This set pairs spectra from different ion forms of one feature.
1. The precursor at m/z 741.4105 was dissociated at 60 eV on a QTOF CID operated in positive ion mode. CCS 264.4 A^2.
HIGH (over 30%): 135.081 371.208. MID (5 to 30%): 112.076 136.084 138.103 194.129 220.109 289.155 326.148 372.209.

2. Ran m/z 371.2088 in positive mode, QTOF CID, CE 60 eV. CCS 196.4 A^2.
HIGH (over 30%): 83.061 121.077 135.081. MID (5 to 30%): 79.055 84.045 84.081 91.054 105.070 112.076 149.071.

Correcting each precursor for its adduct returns 370.2016 from 741.4105 as [2M+H]+, 370.2015 from 371.2088 as [M+H]+.
FORMULA: C20H26N4O3
FRAGMENTS: from the [M+H]+ precursor, 135.081 C9H11O+, 121.077 C7H9N2+, 112.076 C6H10NO+, 105.070 C8H9+, 83.061 C4H7N2+
SMILES: Cn1ccnc1C1C(C(=O)NCc2cc(C)cc(OC)c2)CC(=O)N1CC
